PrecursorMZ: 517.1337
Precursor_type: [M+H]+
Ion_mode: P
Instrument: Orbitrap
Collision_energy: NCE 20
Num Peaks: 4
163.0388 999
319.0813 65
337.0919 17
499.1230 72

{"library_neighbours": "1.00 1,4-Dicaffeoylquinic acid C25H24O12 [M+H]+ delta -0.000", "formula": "C25H24O12", "fragments": "499.1230 C25H23O11+; 319.0813 C16H15O7+; 163.0388 C9H7O3+", "np_class": "Shikimates and Phenylpropanoids; Phenylpropanoids (C6-C3); Cinnamic acids and derivatives", "smiles": "O=C(C=Cc1ccc(O)c(O)c1)OC1CC(O)(C(=O)O)CC(OC(=O)C=Cc2ccc(O)c(O)c2)C1O", "name": "Dicaffeoylquinic acid", "reported_from": "Ipomoea batatas, Solidago canadensis, Pyrus communis and 44 more"}
